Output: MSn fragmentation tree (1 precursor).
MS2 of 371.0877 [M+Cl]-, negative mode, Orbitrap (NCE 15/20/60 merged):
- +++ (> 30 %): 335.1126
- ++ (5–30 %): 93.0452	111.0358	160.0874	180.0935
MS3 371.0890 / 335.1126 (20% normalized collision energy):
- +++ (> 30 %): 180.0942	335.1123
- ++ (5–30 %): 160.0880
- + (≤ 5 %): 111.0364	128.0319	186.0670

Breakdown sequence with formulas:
C16H15ClF3N4O-, minus ClH gives C16H14F3N4O-
FORMULA: C16H15F3N4O
SMILES: O=C(Nc1cc(F)cc(F)c1)N1CCN(c2ncccc2F)CC1
